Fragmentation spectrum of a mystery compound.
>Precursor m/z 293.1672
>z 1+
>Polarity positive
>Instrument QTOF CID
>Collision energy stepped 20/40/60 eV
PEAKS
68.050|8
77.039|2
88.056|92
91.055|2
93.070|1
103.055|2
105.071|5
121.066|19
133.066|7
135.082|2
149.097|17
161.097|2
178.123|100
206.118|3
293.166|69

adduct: [M+H]+
neutral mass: 292.1587
precursor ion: C16H22FN2O2+
fragments: 88.056 C4H7FN+, 68.050 C4H6N+
formula: C16H21FN2O2
rdbe: 7
groups: amide; secondary amine; benzene ring; pyrrolidine
smiles: C1Cc2ccc(OCC)cc2CN1C(=O)C1CC(F)CN1
